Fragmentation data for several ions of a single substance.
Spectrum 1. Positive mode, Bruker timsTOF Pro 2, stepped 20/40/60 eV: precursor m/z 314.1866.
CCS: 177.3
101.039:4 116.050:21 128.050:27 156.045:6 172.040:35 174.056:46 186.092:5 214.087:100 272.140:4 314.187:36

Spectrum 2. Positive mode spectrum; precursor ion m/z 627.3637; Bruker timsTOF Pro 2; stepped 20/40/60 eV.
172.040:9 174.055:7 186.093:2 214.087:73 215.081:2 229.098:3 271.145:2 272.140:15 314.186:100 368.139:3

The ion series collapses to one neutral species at 313.1793 from 314.1866 as [M+H]+; 313.1782 from 627.3637 as [2M+H]+.
- Give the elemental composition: C18H23N3O2
- What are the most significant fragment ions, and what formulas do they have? from the [M+H]+ precursor, 214.087 C13H12NO2+, 174.056 C10H8NO2+, 172.040 C10H6NO2+, 128.050 C9H6N+, 116.050 C8H6N+
- Structure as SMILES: CCCOc1nc2ccccc2cc1C(=O)N1CCCNCC1
